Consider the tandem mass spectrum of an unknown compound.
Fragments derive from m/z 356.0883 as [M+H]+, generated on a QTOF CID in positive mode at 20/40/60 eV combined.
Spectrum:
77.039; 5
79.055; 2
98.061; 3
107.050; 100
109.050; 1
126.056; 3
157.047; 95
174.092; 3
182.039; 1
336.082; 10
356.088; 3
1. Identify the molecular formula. C15H15F2N3O3S
2. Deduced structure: O=C1CCCN1Cc1nnc(SCc2ccc(OC(F)F)cc2)o1
3. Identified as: 1-{[5-({[4-(difluoromethoxy)phenyl]methyl}sulfanyl)-1,3,4-oxadiazol-2-yl]methyl}pyrrolidin-2-one
